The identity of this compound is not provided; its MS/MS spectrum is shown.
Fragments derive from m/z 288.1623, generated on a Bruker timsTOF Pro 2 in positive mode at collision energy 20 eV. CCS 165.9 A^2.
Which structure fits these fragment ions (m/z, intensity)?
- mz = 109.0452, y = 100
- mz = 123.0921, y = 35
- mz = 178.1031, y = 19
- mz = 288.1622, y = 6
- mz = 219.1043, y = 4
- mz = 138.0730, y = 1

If [M+H]+ is correct, the neutral compound is 288.1623 - 1.0073 = 287.1550 Da.
At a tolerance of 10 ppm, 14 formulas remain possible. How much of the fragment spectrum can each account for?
C15H18FN5 +1.4 ppm, 99%
C12H19F2N5O -2.6 ppm, 97%
C14H23ClFN3 -5.0 ppm, 84%
Formula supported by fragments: C15H18FN5, +1.4 ppm, RDBE 9.
Which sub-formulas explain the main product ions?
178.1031 C11H13FN+, loss of C4H6N4
109.0452 C7H6F+, loss of C8H13N5; fluorobenzyl
Possible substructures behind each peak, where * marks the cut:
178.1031 *CN(Cc1ccc(F)cc1)C1CC1
109.0452 *Cc1ccc(F)cc1
Our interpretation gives N-[(1-cyclopropyl-1H-1,2,3,4-tetrazol-5-yl)methyl]-N-[(4-fluorophenyl)methyl]cyclopropanamine (C15H18FN5): Fc1ccc(CN(Cc2nnnn2C2CC2)C2CC2)cc1
